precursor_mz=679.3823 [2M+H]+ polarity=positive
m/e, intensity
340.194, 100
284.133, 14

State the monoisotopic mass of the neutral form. 339.1868
Assigned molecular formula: C18H29NO3S
Hydrogen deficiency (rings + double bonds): 5
Give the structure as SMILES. CC(C)(C)OC1CC(NCc2ccc(S(C)(=O)=O)cc2)C1(C)C
Instrument: Bruker timsTOF Pro 2
Energy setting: 20 eV
CCS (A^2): 266.1
